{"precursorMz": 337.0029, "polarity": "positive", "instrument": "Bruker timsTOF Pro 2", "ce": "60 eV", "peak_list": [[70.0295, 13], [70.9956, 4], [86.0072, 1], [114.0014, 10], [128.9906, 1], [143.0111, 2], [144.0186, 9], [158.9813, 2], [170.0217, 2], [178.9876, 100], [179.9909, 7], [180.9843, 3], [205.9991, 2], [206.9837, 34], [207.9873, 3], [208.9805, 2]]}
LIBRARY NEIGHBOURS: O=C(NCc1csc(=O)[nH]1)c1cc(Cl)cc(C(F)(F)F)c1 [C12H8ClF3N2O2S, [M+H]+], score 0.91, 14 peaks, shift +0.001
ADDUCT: [M+H]+
NEUTRAL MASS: 335.9947
CANDIDATE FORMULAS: C12H8ClF3N2O2S (+2.7 ppm), C7H9Cl2F3N6S (+5.3 ppm), C14H15Cl2FS2 (-6.0 ppm), C15H5ClN6S (-8.5 ppm); 119 CHNOPSFCl formulas within 10 ppm
FORMULA: C12H8ClF3N2O2S
FRAGMENTS: 178.9876 C7H3ClF3+; 144.0186 C7H3F3+
SMILES: C(F)(F)(F)c1ccc(C(=O)NCc2csc(=O)[nH]2)c(Cl)c1
NAME: 2-chloro-N-[(2-oxo-2,3-dihydro-1,3-thiazol-4-yl)methyl]-4-(trifluoromethyl)benzamide
